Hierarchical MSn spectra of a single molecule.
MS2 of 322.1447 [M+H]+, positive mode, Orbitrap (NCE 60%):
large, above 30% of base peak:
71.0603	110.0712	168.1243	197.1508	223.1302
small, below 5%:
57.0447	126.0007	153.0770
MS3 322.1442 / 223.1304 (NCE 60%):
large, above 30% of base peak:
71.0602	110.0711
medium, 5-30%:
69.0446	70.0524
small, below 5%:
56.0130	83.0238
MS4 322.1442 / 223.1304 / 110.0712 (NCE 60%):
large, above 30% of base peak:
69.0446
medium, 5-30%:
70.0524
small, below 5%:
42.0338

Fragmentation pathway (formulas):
C13H20N7OS+, minus C4H5NS gives C9H15N6O+
What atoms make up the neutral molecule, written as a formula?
C13H19N7OS
In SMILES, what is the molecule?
c1ccsc1NC(=O)NCc1nc(N(C)C)nc(N(C)C)n1
